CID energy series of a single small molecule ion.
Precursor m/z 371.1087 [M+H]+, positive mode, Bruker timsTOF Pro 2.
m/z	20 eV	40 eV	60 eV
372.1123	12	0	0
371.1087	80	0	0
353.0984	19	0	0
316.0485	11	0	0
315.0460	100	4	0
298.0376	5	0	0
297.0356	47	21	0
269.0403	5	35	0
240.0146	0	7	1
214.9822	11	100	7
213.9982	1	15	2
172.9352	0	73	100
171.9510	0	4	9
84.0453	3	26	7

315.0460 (C11H16BrN4O2+) dominates at low energy and 172.9352 (C4H2BrN2O+) at high energy.
Key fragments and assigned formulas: 353.0984 C15H22BrN4O+, 315.0460 C11H16BrN4O2+, 297.0356 C11H14BrN4O+, 269.0403 C10H14BrN4+, 214.9822 C7H8BrN2O+, 213.9982 C7H9BrN3+, 172.9352 C4H2BrN2O+, 84.0453 C4H6NO+. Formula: C15H23BrN4O2. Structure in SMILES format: CC(C)n1cc(Br)c(C(=O)NC2CCN(C(C)(C)C)C2=O)n1.
